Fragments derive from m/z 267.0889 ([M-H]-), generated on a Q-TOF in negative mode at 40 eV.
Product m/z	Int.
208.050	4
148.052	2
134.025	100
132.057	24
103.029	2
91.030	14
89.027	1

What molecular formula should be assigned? C14H12N4O2
Which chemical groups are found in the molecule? amide, phenol, benzene ring, pyridine
Library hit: N-(2-hydroxyphenyl)-3-methyl-[1,2,4]triazolo[4,3-a]pyridine-6-carboxamide
Write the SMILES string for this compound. c1cc(C(=O)Nc2ccccc2O)cn2c(C)nnc12
